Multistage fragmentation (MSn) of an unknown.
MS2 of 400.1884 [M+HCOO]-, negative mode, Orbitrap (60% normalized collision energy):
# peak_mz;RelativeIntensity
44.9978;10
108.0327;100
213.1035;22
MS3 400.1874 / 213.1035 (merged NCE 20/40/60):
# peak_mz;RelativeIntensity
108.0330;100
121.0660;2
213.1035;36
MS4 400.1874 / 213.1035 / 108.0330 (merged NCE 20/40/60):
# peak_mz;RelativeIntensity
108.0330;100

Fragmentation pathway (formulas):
C21H26N3O5-, minus C8H13NO4 gives C13H13N2O-, minus C8H9 gives C5H4N2O-
Write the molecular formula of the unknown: C20H25N3O3
Which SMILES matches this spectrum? Cc1cccc(Oc2ccc(NC(=O)NC3(C)CCOCC3)cn2)c1C
